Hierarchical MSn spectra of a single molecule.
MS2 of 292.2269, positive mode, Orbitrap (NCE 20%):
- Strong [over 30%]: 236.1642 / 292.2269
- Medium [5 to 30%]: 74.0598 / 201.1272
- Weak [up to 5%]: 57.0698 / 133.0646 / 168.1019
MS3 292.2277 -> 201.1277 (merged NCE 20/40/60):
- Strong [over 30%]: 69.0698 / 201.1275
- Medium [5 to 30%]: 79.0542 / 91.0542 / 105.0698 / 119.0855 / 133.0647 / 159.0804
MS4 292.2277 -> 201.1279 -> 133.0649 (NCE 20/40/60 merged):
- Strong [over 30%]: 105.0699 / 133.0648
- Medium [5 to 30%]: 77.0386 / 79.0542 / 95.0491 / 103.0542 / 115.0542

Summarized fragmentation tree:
C18H30NO2+ -(C4H13NO)-> C14H17O+ -(C5H8)-> C9H9O+
Q: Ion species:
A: [M+H]+
Q: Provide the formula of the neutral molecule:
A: C18H29NO2
Q: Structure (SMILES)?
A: CC(C)(C)NCC(O)COc1ccccc1C1CCCC1
Q: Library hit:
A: penbutolol
